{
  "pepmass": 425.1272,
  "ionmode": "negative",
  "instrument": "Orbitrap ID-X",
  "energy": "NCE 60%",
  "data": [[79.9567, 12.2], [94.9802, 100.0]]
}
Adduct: [M+Cl]-. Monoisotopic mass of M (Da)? 390.1580. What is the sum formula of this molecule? C23H22N2O4.
